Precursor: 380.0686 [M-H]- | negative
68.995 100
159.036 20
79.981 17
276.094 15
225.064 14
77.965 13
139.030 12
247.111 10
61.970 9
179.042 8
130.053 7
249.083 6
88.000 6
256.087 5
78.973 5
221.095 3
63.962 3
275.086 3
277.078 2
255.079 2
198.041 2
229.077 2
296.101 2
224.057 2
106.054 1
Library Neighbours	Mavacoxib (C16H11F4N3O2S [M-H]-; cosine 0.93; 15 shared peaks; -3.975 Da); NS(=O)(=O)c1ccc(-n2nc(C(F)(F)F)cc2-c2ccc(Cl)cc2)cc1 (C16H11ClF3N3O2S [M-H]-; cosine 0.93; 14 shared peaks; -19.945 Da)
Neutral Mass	381.0759
Formula	C17H14F3N3O2S
Fragments	225.064 C11H8F3N2-, 79.981 H2NO2S-, 68.995 CF3-
Class	Pyrazoles
Smiles	Cc1ccc(-c2cc(C(F)(F)F)nn2-c2ccc(S(N)(=O)=O)cc2)cc1
Name	celecoxib
Instrument	Orbitrap ID-X
Collision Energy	NCE 60
